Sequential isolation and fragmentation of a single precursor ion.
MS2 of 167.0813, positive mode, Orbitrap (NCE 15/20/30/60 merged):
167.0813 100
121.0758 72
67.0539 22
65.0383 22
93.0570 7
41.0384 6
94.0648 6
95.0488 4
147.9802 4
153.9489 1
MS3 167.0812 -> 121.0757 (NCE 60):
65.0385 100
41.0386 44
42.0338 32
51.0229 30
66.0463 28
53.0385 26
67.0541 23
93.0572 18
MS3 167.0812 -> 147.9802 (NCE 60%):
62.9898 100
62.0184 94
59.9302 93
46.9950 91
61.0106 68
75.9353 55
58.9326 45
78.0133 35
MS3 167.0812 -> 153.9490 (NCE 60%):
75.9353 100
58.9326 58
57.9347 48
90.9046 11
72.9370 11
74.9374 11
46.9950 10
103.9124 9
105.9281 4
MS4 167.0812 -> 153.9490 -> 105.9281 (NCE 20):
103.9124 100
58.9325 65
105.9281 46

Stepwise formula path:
C8H11N2O2+ -(CH2O2)-> C7H9N2+
Q: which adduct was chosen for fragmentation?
[M+H]+
Empirical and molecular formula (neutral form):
C8H10N2O2
Any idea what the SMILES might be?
O=C(O)Cn1cc(C2CC2)cn1
